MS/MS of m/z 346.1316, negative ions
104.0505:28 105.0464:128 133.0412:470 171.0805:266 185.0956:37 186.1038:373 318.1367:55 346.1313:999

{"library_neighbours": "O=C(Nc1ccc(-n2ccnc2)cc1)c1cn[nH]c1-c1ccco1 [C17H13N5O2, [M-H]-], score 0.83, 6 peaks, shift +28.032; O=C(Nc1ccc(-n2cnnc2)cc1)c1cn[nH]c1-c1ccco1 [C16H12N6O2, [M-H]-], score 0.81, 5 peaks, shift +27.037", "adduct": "[M-H]-", "candidate_formulas": "C12H22F4N3O2P (+0.9 ppm), C19H17N5O2 (+1.9 ppm), C13H25ClF3N3S (-6.1 ppm), C12H26FNO7S (-7.3 ppm), C24H17N3 (-9.7 ppm); 64 CHNOPSFCl formulas within 10 ppm", "formula": "C19H17N5O2", "rdbe": "14", "smiles": "Cc1ncn(-c2ccc(NC(=O)c3cn[nH]c3-c3ccco3)cc2)c1C", "instrument": "Bruker timsTOF Pro 2", "collision_energy": "20/40/60 eV combined", "ccs": "193.2"}
